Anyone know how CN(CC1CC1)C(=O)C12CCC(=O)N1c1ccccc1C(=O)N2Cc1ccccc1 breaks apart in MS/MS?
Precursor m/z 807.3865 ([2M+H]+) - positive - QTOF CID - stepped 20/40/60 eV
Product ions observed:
91.0547 85 C7H7+
112.0745 40 C6H10NO+
291.1129 983 C18H15N2O2+
297.1242 139 C17H17N2O3+
404.1975 999 C24H26N3O3+
CCS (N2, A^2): 278.1
